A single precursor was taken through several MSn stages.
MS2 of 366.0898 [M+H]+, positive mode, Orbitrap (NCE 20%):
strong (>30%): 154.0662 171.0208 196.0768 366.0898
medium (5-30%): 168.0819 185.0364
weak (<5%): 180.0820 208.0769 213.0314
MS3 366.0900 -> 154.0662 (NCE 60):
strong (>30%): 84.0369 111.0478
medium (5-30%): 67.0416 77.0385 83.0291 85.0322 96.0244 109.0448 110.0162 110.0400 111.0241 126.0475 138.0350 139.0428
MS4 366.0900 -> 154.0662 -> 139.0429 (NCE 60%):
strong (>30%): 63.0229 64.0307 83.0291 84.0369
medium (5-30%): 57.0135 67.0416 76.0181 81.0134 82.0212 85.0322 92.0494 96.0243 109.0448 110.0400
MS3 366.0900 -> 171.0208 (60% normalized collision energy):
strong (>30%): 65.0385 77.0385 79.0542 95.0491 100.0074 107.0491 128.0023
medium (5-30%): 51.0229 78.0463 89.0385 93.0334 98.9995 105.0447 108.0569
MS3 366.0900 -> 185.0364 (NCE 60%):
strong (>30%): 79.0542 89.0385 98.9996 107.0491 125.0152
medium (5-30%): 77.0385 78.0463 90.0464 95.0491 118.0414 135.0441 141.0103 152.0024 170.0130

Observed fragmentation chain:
C18H18ClFNO4+ -(C10H9ClO3)-> C8H9FNO+ -(CH3)-> C7H6FNO+
C18H18ClFNO4+ -(C10H10FNO2)-> C8H8ClO2+
C18H18ClFNO4+ -(C9H8FNO2)-> C9H10ClO2+
Q: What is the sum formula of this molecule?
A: C18H17ClFNO4
Q: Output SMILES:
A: COc1ccc(N2Cc3cc(Cl)cc(OC)c3OC(C)C2=O)cc1F
